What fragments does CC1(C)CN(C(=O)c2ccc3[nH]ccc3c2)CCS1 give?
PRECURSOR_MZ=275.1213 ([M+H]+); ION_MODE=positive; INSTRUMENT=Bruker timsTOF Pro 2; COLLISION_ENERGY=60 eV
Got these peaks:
116.0498:999[C8H6N+] 89.0384:313 144.0445:85[C9H6NO+]
